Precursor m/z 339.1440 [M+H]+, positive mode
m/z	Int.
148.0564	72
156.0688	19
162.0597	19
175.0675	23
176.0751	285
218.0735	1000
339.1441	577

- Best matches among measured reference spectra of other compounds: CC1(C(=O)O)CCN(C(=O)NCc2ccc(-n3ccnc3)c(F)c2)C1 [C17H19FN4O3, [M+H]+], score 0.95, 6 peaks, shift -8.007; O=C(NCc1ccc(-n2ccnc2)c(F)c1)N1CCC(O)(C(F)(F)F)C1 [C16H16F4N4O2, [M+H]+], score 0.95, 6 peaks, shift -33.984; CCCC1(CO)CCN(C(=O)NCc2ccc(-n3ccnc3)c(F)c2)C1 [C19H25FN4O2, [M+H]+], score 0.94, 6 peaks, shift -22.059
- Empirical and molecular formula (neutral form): C16H17F3N4O
- Predicted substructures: urea, benzene ring, pyrrolidine, imidazole, aryl fluoride
- Write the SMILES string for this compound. O=C(NCc1ccc(-n2ccnc2)c(F)c1)N1CCCC1C(F)F
- Which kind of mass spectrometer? Bruker timsTOF Pro 2
- Collision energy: 20/40/60 eV combined
- Collision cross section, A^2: 184.8
